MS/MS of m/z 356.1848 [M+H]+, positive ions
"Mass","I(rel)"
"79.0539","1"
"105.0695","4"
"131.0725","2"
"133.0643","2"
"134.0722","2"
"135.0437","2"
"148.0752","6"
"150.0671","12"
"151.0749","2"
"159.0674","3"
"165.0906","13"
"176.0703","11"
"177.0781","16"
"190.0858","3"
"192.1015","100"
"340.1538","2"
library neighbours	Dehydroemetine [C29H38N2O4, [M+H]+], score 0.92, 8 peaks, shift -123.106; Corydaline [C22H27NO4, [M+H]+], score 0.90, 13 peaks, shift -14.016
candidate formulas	C15H26N5O3P (+0.6 ppm), C19H27F2NOS (-1.7 ppm), C21H25NO4 (-2.4 ppm), C16H28F3NO2S (-5.0 ppm); 22 CHNOPSFCl formulas within 5 ppm
formula	C21H25NO4
fragments	192.1015 C11H14NO2+, 177.0781 C10H11NO2+, 165.0906 C10H13O2+
class	Protoberberine alkaloids and derivatives
name	D-Tetrahydropalmatine
smiles	COc1cc2c(cc1OC)C1Cc3ccc(OC)c(OC)c3CN1CC2
reported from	Corydalis cava, Stephania venosa, Corydalis yanhusuo, Corydalis pallida, among others
instrument	Orbitrap ID-X
collision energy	60% (normalized)
